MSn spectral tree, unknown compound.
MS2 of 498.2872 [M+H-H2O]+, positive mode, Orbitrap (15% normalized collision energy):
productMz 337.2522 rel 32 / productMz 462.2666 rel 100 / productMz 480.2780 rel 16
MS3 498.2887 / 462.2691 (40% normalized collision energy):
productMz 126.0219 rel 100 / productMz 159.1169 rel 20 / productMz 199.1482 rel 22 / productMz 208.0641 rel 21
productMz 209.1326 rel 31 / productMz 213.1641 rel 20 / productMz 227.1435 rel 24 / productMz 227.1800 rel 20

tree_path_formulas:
C26H44NO6S+, minus H4O2 gives C26H40NO4S+
{"formula": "C26H45NO7S", "class": "Lipids and lipid-like molecules / Steroids and steroid derivatives", "np_class": "Terpenoids / Steroids / Cholane steroids", "smiles": "C(CC(C)C1CCC2C3C(O)CC4CC(O)CCC4(C)C3CC(O)C12C)C(=O)NCCS(=O)(=O)O", "name": "Taurocholic acid"}
